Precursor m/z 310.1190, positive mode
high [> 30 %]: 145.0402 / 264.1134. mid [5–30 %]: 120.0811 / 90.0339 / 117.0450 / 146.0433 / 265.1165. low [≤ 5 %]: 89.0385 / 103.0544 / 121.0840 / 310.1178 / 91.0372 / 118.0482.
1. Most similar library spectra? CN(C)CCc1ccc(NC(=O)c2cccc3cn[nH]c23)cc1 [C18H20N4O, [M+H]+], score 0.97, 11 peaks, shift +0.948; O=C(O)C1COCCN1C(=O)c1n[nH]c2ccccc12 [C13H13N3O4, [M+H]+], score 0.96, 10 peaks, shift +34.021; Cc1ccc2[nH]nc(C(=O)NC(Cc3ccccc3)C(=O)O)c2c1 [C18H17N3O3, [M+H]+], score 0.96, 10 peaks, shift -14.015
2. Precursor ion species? [M+H]+
3. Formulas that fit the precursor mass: C17H15N3O3 (+1.2 ppm), C9H19F4N3O2S (-5.5 ppm), C17H15F4N (-7.6 ppm); 41 CHNOPSFCl formulas within 10 ppm
4. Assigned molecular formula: C17H15N3O3
5. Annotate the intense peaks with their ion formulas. 264.1134 C16H14N3O+; 145.0402 C8H5N2O+; 120.0811 C8H10N+; 117.0450 C7H5N2+; 103.0544 C8H7+; 89.0385 C7H5+
6. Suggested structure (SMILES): c12ccccc1[nH]nc2C(=O)NC(Cc1ccccc1)C(=O)O
7. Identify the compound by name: 2-[(1H-indazol-3-yl)formamido]-3-phenylpropanoic acid
8. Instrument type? Bruker timsTOF Pro 2
9. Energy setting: 20/40/60 eV combined
10. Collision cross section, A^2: 167.9
